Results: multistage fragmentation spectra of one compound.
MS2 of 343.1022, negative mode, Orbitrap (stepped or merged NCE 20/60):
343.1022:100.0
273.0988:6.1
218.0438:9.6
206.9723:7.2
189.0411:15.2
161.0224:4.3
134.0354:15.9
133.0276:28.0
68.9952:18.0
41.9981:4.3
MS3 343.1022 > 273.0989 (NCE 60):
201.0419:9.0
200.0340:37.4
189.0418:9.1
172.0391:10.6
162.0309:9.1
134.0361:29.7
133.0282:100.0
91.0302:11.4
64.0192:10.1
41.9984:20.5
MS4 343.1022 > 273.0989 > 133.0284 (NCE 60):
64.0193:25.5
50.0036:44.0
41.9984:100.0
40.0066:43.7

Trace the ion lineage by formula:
C14H14F3N4O3- -(CHF3)-> C13H13N4O3- -(C7H10NO2)-> C6H3N3O-
1. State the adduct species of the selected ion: [M-H]-
2. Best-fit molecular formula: C14H15F3N4O3
3. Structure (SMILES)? CC1(C)CN(C(=O)c2cnc3[nH]c(=O)[nH]c3c2)CC(C(F)(F)F)O1
